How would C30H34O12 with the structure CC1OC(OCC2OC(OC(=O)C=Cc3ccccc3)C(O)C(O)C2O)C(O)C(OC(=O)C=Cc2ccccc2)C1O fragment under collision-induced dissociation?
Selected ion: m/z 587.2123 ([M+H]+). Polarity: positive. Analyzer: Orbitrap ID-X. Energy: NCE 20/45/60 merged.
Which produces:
131.0490: 1.00;
277.1075: 0.39;
103.0539: 0.28
